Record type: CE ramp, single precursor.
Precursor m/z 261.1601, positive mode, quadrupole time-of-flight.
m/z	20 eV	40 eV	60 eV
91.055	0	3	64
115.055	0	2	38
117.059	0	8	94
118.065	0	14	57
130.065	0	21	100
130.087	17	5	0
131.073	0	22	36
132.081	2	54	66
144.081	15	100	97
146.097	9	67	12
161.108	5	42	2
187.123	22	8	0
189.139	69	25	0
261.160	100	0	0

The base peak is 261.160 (C15H21N2O2+) when the collision energy is low and 130.065 (C9H8N+) when it is high.
1. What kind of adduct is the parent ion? [M+H]+
2. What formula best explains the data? C15H20N2O2
3. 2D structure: CC(O)C(=O)N1CCCN2c3ccccc3CC2C1
